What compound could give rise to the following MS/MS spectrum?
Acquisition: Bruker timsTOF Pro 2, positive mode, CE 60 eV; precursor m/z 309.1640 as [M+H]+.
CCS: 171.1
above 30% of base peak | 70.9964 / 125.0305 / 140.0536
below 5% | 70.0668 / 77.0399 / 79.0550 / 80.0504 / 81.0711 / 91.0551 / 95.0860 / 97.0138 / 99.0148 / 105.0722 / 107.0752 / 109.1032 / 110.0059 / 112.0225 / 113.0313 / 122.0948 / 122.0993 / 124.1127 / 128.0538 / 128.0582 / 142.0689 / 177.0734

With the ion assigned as [M+H]+, the free molecule has mass 309.1640 - 1.0073 = 308.1567.
Only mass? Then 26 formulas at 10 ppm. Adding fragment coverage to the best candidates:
C13H25FN2O3S -0.9 ppm, 98%
C16H24N2O2S +2.8 ppm, 97%
C9H21FN8OS +7.8 ppm, 99%
The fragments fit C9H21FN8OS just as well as C16H24N2O2S, but the true formula is C16H24N2O2S (+2.8 ppm, RDBE 6).
Interpreting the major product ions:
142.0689 C7H12NS+, loss of C9H13NO2
140.0536 C7H10NS+, loss of C9H15NO2
125.0305 C6H7NS+, loss of C10H18NO2
109.1032 C8H13+, loss of C8H12N2O2S
95.0860 C7H11+, loss of C9H14N2O2S
81.0711 C6H9+, loss of C10H16N2O2S
79.0550 C6H7+, loss of C10H18N2O2S
70.0668 C4H8N+, loss of C12H17NO2S; pyrrolinium (proline/pyrrolidine immonium)
Substructures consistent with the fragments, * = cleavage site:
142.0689 *Cc1csc(CCC)n1
140.0536 *Cc1csc(CCC)n1
125.0305 *c1csc(CCC)n1
95.0860 *CC1CCCCC1*
Taken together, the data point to 1-[(2-propyl-1,3-thiazol-4-yl)methyl]-octahydro-1H-indole-2-carboxylic acid (C16H24N2O2S; CCCc1nc(CN2C(C(=O)O)CC3CCCCC32)cs1).
Closely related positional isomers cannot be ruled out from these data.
